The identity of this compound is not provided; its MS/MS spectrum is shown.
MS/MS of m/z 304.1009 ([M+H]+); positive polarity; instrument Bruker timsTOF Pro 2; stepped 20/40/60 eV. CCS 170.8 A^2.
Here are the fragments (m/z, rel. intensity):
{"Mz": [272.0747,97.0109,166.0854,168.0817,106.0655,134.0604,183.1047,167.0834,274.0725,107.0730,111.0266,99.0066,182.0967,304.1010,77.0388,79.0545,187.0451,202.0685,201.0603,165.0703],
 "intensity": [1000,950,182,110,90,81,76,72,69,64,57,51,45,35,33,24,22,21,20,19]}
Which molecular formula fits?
C16H17NO3S
Structure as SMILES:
COC(=O)c1ccc(C)c(NC(=O)CCc2cccs2)c1
